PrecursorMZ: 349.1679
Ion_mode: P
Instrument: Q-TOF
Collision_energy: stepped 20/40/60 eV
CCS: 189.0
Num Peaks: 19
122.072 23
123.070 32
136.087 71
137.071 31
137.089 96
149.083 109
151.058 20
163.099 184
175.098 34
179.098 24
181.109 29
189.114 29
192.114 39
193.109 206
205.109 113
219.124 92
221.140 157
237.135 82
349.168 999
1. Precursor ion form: [M+H]+
2. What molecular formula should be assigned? C17H21FN4O3
3. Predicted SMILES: OC(CNc1cc(N2CCOCC2)ncn1)COc1ccc(F)cc1
